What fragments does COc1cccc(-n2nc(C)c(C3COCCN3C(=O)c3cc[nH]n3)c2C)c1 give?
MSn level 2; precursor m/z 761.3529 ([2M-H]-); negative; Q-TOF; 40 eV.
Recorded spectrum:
peak_mz & Relative \\
111.0215 & 122 \\
243.1130 & 40 \\
380.1741 & 999 \\
